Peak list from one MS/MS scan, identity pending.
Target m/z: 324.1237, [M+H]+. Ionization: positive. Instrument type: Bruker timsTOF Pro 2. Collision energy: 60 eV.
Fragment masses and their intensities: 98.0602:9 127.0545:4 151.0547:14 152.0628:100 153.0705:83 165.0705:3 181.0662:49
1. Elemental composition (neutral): C19H17NO4
2. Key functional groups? carboxylic acid; amide; benzene ring; furan
3. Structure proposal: O=C(Cc1cc2c(ccc3ccccc32)o1)NC1CC(C(=O)O)C1
